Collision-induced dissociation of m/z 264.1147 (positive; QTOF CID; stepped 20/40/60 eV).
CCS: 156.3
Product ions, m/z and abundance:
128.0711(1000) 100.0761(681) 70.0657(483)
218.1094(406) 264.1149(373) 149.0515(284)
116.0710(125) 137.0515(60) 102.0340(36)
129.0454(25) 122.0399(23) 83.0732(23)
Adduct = [M+H]+
Formula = C13H14FN3O2
Smiles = O=C(O)C1CCCN1Cc1nc2c(F)cccc2[nH]1
